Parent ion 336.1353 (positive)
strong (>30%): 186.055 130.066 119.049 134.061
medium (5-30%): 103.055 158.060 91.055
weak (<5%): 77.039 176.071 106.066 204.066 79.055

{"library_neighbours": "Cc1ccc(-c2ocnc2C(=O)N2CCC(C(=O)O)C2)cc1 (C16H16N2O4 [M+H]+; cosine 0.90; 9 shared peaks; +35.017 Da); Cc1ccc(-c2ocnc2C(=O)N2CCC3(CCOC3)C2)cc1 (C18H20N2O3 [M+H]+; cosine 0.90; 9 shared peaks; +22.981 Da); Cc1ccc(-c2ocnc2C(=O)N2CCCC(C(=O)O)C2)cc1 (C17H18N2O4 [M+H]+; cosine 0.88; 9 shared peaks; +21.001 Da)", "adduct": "[M+H]+", "formula": "C19H17N3O3", "groups": "amide; benzene ring", "smiles": "Cc1ccc(-c2ocnc2C(=O)N(C)c2ccc(C(N)=O)cc2)cc1", "instrument": "Bruker timsTOF Pro 2", "collision_energy": "20/40/60 eV combined", "ccs": "171.0"}
